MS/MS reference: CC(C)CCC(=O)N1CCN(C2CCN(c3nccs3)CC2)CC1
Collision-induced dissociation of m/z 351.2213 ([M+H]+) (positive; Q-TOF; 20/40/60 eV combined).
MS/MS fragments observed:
81.0701; 21 | 86.0062; 64 | 113.0175; 999 | 115.0136; 49 | 139.0332; 152 | 167.0645; 544 | 169.0615; 27 | 197.1654; 32 | 253.1485; 55 | 351.2219; 696
Collision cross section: 184.2
